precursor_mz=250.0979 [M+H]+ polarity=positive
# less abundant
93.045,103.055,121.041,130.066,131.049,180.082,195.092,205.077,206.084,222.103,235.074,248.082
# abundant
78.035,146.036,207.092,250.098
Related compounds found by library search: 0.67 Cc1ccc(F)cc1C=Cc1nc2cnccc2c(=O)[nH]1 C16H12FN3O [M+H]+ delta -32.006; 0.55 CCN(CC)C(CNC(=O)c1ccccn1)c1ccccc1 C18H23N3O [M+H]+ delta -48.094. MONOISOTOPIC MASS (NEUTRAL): 249.0902. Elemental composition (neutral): C15H11N3O. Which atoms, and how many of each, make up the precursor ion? C15H12N3O+. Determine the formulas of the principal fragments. 222.103 C14H12N3+; 146.036 C7H4N3O+; 103.055 C8H7+. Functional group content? benzene ring, pyridine, pyrimidine. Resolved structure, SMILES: O=c1[nH]c(C=Cc2ccccc2)nc2cnccc12. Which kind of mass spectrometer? Bruker timsTOF Pro 2. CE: 40 eV. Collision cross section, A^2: 161.6.
